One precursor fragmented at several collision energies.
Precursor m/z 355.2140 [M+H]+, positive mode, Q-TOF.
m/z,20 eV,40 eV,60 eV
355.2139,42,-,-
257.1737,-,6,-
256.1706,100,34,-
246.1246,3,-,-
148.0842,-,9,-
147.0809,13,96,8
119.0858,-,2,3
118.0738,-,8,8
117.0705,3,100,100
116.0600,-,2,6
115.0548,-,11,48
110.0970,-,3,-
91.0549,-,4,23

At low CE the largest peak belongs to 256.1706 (C17H22NO+); by high CE, 117.0705 (C9H9+) is largest.
Formula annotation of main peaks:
256.1706 C17H22NO+, 147.0809 C10H11O+, 117.0705 C9H9+, 115.0548 C9H7+, 91.0549 C7H7+
Composition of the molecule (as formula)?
C20H26N4O2
Please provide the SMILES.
[nH]1nc(C2C(C3CC3)CCN2Cc2cccc3c2CCOC3)n(C)c1=O
